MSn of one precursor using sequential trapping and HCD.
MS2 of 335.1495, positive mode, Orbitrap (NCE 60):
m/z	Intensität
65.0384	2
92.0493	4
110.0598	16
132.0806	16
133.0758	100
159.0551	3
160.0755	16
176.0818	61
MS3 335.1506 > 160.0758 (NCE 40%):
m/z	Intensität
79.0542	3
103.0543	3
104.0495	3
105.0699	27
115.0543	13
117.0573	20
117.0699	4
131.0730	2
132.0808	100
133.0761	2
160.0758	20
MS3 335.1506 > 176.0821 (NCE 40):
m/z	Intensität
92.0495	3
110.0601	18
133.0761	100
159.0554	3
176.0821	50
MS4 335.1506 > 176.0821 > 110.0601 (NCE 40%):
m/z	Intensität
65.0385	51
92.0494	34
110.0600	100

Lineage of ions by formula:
C19H19N4O2+ -(C9H9N3O)-> C10H10NO+
C19H19N4O2+ -(C10H9NO)-> C9H10N3O+
adduct	[M+H]+
formula	C19H18N4O2
name	6-methyl-N-[1-(2-oxo-2,3-dihydro-1H-indol-5-yl)ethyl]imidazo[1,2-a]pyridine-3-carboxamide
smiles	Cc1ccc2ncc(C(=O)NC(C)c3ccc4c(c3)CC(=O)N4)n2c1
